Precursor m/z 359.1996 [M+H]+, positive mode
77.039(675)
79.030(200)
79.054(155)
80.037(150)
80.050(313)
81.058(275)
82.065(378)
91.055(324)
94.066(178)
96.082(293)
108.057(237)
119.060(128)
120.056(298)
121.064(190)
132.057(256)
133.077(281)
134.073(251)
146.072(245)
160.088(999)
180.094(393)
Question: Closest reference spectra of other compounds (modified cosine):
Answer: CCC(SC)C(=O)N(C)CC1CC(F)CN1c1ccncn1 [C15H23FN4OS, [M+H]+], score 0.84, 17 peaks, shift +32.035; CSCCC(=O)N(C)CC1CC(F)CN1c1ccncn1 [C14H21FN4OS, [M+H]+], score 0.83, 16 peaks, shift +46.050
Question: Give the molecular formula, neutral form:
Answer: C18H23FN6O
Question: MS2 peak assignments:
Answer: 180.094 C9H11FN3+, 96.082 C6H10N+, 82.065 C5H8N+, 80.050 C5H6N+, 80.037 C4H4N2+, 79.054 C6H7+, 79.030 C4H3N2+, 77.039 C6H5+
Question: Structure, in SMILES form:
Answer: C#CCCC1(CCC(=O)N(C)CC2CC(F)CN2c2ccncn2)N=N1
Question: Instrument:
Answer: Bruker timsTOF Pro 2
Question: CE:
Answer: 60 eV
Question: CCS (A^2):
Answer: 184.5
